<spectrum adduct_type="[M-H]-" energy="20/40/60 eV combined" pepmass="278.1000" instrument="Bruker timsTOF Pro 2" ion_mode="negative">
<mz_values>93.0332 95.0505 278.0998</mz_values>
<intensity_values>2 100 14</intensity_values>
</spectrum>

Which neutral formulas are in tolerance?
C15H15F2NO2 (+0.7 ppm), C8H15F2N7S (-1.8 ppm), C8H18N5O4P (-8.5 ppm), C21H13N (+8.9 ppm), C13H14F5N (+9.4 ppm); 23 CHNOPSFCl formulas within 10 ppm
From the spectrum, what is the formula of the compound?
C15H15F2NO2
What's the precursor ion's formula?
C15H14F2NO2-
Annotated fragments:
95.0505 C6H7O-
Can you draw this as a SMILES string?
CC(NC(=O)CCc1ccco1)c1ccc(F)c(F)c1
